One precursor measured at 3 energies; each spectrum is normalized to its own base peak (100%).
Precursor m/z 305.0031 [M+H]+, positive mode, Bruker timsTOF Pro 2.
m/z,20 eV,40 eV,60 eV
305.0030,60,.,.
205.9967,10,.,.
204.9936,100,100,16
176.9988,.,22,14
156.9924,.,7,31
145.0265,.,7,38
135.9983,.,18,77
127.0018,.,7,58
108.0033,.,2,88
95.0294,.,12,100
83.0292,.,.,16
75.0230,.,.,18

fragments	204.9936 C8H4F3OS+, 176.9988 C7H4F3S+, 108.0033 C6H4S+, 75.0230 C6H3+
formula	C11H7F3N2OS2
smiles	O=C(Nc1nccs1)c1ccc(SC(F)(F)F)cc1
